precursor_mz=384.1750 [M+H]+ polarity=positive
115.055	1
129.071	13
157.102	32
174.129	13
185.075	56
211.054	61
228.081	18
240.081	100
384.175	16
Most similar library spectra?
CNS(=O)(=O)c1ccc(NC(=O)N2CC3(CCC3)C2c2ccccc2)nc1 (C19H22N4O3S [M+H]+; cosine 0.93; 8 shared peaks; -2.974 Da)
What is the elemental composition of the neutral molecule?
C21H25N3O2S
Molecular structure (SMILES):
O=C(Nc1ncc(C2CCOCC2)s1)N1CC2(CCC2)C1c1ccccc1
Which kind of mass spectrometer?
Bruker timsTOF Pro 2
Collision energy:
20 eV
CCS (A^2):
197.6
